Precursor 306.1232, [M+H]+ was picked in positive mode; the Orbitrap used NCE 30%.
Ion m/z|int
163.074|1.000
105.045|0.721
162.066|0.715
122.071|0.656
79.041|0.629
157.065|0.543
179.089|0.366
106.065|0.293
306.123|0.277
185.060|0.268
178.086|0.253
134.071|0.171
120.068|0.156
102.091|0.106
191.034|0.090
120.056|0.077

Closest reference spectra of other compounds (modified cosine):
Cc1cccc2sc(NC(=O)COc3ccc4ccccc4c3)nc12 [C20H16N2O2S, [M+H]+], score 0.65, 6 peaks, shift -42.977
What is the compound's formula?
C18H15N3O2
Assign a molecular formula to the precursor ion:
C18H16N3O2+
Formula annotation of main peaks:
163.074 C8H9N3O+, 162.066 C8H8N3O+, 105.045 C6H5N2+
Total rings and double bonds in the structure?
13
Substructures:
amide; benzene ring; pyridine
Structure, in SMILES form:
O=C(COc1cccc2ccccc12)NN=Cc1cccnc1
Name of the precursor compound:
2-(1-Naphthyloxy)-N'-(3-pyridylmethylene)acethydrazide
